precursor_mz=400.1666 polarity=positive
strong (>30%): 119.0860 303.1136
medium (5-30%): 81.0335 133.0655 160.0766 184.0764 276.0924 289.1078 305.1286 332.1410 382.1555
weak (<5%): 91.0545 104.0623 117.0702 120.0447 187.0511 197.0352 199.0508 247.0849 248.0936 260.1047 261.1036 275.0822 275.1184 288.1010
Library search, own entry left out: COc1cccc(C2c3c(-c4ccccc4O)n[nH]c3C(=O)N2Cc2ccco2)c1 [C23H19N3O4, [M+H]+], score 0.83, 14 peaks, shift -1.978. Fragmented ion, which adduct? [M+H]+. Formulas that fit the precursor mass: C24H21N3O3 (+2.6 ppm), C17H29F3NO2PS (-3.9 ppm), C13H27ClFN7O2S (-6.6 ppm), C14H22ClF4N7 (+8.0 ppm); 112 CHNOPSFCl formulas within 10 ppm. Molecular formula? C24H21N3O3. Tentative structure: CCc1ccc(C2c3c(-c4ccccc4O)n[nH]c3C(=O)N2Cc2ccco2)cc1. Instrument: Bruker timsTOF Pro 2. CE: 40 eV. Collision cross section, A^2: 196.6.
